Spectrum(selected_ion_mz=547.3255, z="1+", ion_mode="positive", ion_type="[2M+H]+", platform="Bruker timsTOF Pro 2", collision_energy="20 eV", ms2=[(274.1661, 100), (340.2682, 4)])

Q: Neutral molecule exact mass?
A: 273.1590
Q: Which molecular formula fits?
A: C14H19N5O
Q: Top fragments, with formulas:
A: 274.1661 C14H20N5O+
